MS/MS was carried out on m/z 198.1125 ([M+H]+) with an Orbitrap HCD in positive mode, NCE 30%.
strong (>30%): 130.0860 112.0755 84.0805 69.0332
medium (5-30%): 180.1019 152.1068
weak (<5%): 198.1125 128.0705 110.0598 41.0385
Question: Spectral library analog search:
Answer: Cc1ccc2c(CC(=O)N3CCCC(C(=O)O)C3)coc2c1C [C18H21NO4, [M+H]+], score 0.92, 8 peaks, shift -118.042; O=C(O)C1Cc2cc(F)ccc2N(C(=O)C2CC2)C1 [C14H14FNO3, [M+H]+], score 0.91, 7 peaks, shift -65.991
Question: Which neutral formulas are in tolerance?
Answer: C10H15NO3 (+0.2 ppm), C8H17F2NS (+1.3 ppm), C5H16ClN5O (+4.5 ppm)
Question: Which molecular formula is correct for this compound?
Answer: C10H15NO3
Question: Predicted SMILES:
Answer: O=C(O)C1CCCN(C(=O)C2CC2)C1
